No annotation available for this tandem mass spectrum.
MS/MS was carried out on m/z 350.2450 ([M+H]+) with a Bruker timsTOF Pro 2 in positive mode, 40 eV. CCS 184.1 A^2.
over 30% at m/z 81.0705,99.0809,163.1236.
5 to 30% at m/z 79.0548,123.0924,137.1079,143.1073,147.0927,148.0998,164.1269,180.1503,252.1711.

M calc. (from [M+H]+): 350.2450 - 1.0073 = 349.2377 Da
Of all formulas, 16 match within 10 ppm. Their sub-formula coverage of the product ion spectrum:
C19H31N3O3 +3.4 ppm, 97%
C17H28FN7 -3.7 ppm, 68%
C13H32N7O2P +6.3 ppm, 68%
C12H28FN9O2 +7.8 ppm, 68%
Alternative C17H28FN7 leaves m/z 143.1073 unexplained; C19H31N3O3 annotates it as C8H15O2+.
Given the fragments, C19H31N3O3 is the most plausible formula (+3.4 ppm; RDBE 6).
Candidate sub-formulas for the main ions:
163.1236 C10H15N2+, loss of C9H17NO3
143.1073 C8H15O2+, loss of C11H17N3O
123.0924 C7H11N2+, loss of C12H21NO3
99.0809 C6H11O+, loss of C13H21N3O2
81.0705 C6H9+, loss of C13H23N3O3
Answer: 2-[(oxan-2-yl)methoxy]-1-[2-(1,3,5-trimethyl-1H-pyrazol-4-yl)pyrrolidin-1-yl]propan-1-one; C19H31N3O3; Cc1nn(C)c(C)c1C1CCCN1C(=O)C(C)OCC1CCCCO1
Other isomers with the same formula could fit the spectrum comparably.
